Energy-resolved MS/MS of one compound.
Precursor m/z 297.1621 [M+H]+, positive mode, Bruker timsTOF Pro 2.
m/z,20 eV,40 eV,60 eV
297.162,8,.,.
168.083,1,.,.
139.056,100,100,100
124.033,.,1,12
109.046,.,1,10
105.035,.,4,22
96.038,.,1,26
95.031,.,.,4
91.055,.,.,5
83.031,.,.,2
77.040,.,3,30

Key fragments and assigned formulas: 139.056 C8H8FO+, 124.033 C7H5FO+, 109.046 C7H6F+, 96.038 C6H5F+
Molecular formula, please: C15H21FN2O3
Q: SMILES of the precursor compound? c1c(CNCC2(C(N)=O)CCOCC2)ccc(OC)c1F
